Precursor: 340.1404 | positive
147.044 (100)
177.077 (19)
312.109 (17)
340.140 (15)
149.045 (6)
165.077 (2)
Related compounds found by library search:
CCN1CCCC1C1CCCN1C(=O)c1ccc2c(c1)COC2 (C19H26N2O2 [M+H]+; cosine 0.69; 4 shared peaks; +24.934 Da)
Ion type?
[M+H]+
Which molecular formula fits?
C17H17N5O3
Which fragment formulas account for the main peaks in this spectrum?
312.109 C15H14N5O3+, 177.077 C8H9N4O+, 149.045 C6H5N4O+, 147.044 C9H7O2+
Degree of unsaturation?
12
Identify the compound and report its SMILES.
CCOc1nccn2c(CNC(=O)c3ccc(C(C)=O)cc3)nnc12
Instrument:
Orbitrap ID-X
Which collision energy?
30% (normalized)
